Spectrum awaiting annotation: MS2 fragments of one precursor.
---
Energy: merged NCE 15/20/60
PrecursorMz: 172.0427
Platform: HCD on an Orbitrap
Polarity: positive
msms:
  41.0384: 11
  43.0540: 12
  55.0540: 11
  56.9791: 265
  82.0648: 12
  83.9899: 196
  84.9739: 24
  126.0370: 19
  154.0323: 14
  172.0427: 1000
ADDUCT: [M+H]+
FORMULA: C7H9NO2S
SMILES: CC(C)c1nc(C(=O)O)cs1
